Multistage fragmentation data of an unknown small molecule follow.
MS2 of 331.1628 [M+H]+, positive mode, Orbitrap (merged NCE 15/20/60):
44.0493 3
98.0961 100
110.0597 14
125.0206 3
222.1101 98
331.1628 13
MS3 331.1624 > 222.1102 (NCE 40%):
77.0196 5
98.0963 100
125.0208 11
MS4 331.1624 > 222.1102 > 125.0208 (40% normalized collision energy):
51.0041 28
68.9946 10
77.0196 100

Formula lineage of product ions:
C16H22F3N2O2+ -(C6H7NO)-> C10H15F3NO+ -(C6H11N)-> C4H4F3O+
Formula: C16H21F3N2O2
Smiles: Cc1cccnc1OCC1CCN(C(=O)CCC(F)(F)F)CC1
